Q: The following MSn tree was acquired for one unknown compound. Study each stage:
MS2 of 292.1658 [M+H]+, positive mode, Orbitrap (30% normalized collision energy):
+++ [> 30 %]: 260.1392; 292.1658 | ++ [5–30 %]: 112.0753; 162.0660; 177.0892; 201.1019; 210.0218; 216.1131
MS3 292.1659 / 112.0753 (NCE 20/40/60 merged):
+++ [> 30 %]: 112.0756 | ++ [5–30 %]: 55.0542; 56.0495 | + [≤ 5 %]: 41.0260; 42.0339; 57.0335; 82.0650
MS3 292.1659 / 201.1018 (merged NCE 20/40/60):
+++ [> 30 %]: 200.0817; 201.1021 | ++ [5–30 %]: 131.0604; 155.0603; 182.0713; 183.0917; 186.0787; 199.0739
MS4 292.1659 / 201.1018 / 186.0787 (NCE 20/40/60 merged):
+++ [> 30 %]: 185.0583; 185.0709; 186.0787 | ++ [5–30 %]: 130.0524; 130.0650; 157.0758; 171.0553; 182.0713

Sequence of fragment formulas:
C15H22N3O3+, minus C9H12N2O2 gives C6H10NO+
C15H22N3O3+, minus C3H9NO2 gives C12H13N2O+, minus CH3 gives C11H10N2O+
Neutral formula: C15H21N3O3. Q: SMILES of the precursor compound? COC1(CNc2cc(C)nc3onc(C)c23)CCOCC1.
